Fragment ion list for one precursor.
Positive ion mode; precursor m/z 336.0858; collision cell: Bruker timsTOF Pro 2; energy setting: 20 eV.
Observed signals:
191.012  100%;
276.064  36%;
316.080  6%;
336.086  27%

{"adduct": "[M+H]+", "formula": "C14H13F4NO4", "smiles": "COC(=O)C1CN(C(=O)c2ccc(F)cc2C(F)(F)F)CCO1", "name": "methyl 4-[4-fluoro-2-(trifluoromethyl)benzoyl]morpholine-2-carboxylate"}
